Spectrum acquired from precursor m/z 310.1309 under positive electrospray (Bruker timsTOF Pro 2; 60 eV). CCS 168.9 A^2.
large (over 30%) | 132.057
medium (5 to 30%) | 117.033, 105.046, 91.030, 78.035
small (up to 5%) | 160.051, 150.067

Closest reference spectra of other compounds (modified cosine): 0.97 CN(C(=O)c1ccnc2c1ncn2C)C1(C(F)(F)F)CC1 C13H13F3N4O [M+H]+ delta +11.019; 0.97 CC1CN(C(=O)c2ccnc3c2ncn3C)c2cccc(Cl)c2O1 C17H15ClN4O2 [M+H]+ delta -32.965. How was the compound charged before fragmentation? [M+H]+. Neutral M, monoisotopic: 309.1226. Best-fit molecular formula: C16H15N5O2. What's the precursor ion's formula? C16H16N5O2+. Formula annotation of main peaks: 132.057 C7H6N3+, 117.033 C8H5O+, 105.046 C6H5N2+, 91.030 C5H3N2+, 78.035 C5H4N+. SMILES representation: CC1CN(C(=O)c2ccnc3c2ncn3C)c2cccnc2O1. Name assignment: 3-methyl-7-{3-methyl-1H,2H,3H-pyrido[2,3-b][1,4]oxazine-1-carbonyl}-3H-imidazo[4,5-b]pyridine.
